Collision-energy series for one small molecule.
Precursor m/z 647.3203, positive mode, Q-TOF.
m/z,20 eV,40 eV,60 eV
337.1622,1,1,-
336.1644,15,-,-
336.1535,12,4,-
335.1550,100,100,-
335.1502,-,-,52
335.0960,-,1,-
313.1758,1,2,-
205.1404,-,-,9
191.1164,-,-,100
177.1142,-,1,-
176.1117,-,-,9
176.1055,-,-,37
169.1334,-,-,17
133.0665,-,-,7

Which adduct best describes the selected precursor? [2M+Na]+
Chemical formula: C16H22F2N2O2
Candidate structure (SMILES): CC(C)C(Oc1ccc(F)cc1F)C(=O)N1CCC(CN)C1
